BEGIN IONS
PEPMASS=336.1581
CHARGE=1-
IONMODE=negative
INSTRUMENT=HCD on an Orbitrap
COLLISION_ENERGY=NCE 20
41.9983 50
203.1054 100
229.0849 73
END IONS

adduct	[M-H]-
formula	C17H19N7O
smiles	Cc1ccc(NC(=O)NCCNc2ccc(-n3cccn3)nn2)cc1
